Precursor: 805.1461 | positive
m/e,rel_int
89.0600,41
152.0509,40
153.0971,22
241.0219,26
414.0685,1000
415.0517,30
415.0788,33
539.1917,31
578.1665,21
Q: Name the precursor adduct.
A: [2M+Na]+
Q: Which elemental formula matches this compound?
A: C18H12F3N3O4
Q: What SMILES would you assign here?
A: O=C(Nc1cccc2c1OCCO2)c1ccc(-c2noc(C(F)(F)F)n2)cc1
Q: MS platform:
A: Bruker timsTOF Pro 2
Q: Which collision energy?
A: 60 eV
Q: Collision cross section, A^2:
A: 286.8
